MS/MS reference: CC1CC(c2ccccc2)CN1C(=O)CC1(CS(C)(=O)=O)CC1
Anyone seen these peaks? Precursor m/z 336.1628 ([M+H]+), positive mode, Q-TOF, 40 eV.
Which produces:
peak_mz:91.055 intensity:17 label:C7H7+
peak_mz:117.071 intensity:25 label:C9H9+
peak_mz:128.052 intensity:10
peak_mz:143.086 intensity:6 label:C11H11+
peak_mz:145.102 intensity:100 label:C11H13+
peak_mz:146.061 intensity:9 label:C9H8NO+
peak_mz:147.048 intensity:10 label:C6H11O2S+
peak_mz:162.129 intensity:17 label:C11H16N+
